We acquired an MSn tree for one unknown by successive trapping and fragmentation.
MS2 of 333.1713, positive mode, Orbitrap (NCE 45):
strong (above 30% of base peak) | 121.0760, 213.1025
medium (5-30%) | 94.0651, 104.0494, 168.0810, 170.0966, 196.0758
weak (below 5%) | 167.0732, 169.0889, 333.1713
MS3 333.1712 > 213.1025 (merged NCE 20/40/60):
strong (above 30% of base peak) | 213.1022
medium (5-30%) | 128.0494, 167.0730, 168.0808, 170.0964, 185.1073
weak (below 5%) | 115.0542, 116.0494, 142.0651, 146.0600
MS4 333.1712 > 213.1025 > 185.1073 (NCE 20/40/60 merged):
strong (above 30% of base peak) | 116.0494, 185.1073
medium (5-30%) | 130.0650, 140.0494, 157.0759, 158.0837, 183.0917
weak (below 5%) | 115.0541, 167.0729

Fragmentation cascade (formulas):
C20H21N4O+ -(C7H8N2)-> C13H13N2O+ -(CO)-> C12H13N2+
- The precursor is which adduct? [M+H]+
- Give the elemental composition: C20H20N4O
- Enter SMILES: O=C(NC1CCc2nc[nH]c2C1)c1cc(C2CC2)nc2ccccc12
